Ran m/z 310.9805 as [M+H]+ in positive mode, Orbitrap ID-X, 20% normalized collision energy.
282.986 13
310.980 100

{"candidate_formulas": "C11HClF6N2 (-0.1 ppm), C13H8Cl2N2OS (-0.7 ppm), C8H11Cl2F2O4P (-2.5 ppm), C9H3FN6O2S2 (-3.5 ppm); 34 CHNOPSFCl formulas within 5 ppm", "formula": "C13H8Cl2N2OS", "smiles": "O=C1CN=C(c2ccccc2Cl)c2cc(Cl)sc2N1"}
